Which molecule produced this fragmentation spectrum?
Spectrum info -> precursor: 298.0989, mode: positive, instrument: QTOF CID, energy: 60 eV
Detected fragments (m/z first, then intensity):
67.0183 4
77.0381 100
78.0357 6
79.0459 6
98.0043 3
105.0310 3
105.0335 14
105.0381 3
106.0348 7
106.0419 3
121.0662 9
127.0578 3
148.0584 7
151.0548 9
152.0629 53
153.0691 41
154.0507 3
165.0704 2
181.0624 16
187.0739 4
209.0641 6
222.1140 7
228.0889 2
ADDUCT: [M+Na]+
NEUTRAL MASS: 275.1092
FORMULA: C14H17N3OS
GROUPS: thioether; benzene ring
SMILES: C=C(C)CSc1n[nH]c(=O)n1CCc1ccccc1
NAME: 3-[(2-methylprop-2-en-1-yl)sulfanyl]-4-(2-phenylethyl)-4,5-dihydro-1H-1,2,4-triazol-5-one
